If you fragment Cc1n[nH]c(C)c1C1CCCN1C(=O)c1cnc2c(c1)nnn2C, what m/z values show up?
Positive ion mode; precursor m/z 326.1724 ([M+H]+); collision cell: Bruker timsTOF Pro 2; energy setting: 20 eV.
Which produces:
> 30 % at m/z 161.046,257.115,326.173.
5–30 % at m/z 70.065,133.040,229.109,230.104.
≤ 5 % at m/z 164.119,298.165.
Ion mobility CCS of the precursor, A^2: 186.3
